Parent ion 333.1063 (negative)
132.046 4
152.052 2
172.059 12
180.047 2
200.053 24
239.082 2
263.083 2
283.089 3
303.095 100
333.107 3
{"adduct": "[M-H]-", "candidate_formulas": "C17H16F2N2O3 (+2.0 ppm), C10H19N6O5P (-5.6 ppm), C19H23ClOS (-6.7 ppm); 74 CHNOPSFCl formulas within 10 ppm", "formula": "C17H16F2N2O3", "smiles": "O=C(NC1(c2ccccc2)COC1)c1cccc(OCC(F)F)n1", "instrument": "Bruker timsTOF Pro 2", "collision_energy": "20 eV", "ccs": "178.0"}
